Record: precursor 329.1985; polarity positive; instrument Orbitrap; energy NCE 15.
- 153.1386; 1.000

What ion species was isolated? [M+H]+
What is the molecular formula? C18H24N4O2
Main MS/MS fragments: 153.1386 C9H17N2+
Neutral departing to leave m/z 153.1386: C9H8N2O2
Annotation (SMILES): c1cc(OC)ccc1-c1noc(C(C)N2CCC3(CCNC3)C2)n1
Structure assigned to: 2-{1-[3-(4-methoxyphenyl)-1,2,4-oxadiazol-5-yl]ethyl}-2,7-diazaspiro[4.4]nonane
